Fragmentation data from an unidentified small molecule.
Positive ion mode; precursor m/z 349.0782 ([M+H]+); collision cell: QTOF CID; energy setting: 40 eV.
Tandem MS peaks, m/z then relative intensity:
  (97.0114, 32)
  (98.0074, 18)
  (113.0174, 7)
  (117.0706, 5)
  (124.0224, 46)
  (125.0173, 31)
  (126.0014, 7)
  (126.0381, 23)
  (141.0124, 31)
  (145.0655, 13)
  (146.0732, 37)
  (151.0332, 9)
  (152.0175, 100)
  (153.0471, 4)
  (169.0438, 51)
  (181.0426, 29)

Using [M+H]+, the arithmetic 349.0782 - 1.0073 gives 348.0709 Da for M.
Entry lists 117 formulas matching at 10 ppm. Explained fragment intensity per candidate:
C20H10F2N2O2 -0.3 ppm, 100%
C10H8F4N8O2 +0.8 ppm, 100%
C10H17ClN8S2 +0.9 ppm, 100%
C15H16N4O2S2 -1.6 ppm, 100%
C17H17ClN2O2S +2.9 ppm, 100%
Fragment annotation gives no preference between C17H17ClN2O2S and C20H10F2N2O2; C17H17ClN2O2S is the formula (+2.9 ppm, RDBE 10).
Which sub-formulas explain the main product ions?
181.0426 C8H9N2OS+, loss of C9H9ClO
169.0438 C7H9N2OS+, loss of C10H9ClO
152.0175 C7H6NOS+, loss of C10H12ClNO
141.0124 C5H5N2OS+, loss of C12H13ClO
126.0381 C6H8NS+, loss of C11H10ClNO2
125.0173 C5H5N2S+, loss of C12H13ClO2
124.0224 C6H6NS+, loss of C11H12ClNO2
Conclusion: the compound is c1nc(C2CC2)c(C(=O)NC2CCCOc3cc(Cl)ccc32)s1, formula C17H17ClN2O2S.
